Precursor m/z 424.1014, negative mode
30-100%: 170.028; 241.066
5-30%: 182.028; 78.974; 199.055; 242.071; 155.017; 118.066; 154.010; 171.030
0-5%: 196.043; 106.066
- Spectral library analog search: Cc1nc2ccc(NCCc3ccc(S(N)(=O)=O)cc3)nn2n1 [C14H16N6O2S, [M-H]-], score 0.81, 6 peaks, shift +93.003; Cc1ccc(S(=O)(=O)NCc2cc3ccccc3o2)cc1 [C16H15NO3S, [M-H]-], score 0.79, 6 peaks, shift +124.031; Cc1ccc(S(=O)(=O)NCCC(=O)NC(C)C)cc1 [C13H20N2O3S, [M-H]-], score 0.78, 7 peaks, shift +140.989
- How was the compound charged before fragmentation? [M-H]-
- Empirical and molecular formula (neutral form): C18H23N3O5S2
- Major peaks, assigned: 182.028 C8H8NO2S-; 170.028 C7H8NO2S-; 78.974 HNO2S-
- 2D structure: Cc1ccc(S(=O)(=O)NCCC(=O)NCCc2ccc(S(N)(=O)=O)cc2)cc1
- Name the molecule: 3-(4-methylbenzenesulfonamido)-N-[2-(4-sulfamoylphenyl)ethyl]propanamide
- MS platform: Bruker timsTOF Pro 2
- Which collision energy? 40 eV
- Collision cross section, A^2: 193.7
